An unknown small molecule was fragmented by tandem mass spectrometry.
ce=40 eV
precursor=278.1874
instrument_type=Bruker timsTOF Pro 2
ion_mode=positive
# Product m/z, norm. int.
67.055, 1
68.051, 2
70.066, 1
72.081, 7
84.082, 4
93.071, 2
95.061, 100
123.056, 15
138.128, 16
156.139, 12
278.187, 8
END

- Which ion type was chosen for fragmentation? [M+H]+
- Enter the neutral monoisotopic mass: 277.1790
- Major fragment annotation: 156.139 C9H18NO+; 138.128 C9H16N+; 123.056 C6H7N2O+; 95.061 C5H7N2+; 72.081 C4H10N+
- Product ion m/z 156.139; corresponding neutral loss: C6H6N2O
- What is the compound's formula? C15H23N3O2
- Which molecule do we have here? 1-[(4aR,7aR)-2,2-dimethyl-octahydrocyclopenta[b][1,4]oxazin-4-yl]-2-(1-methyl-1H-pyrazol-4-yl)ethan-1-one
- Putative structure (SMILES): Cn1cc(CC(=O)N2CC(C)(C)OC3CCCC32)cn1
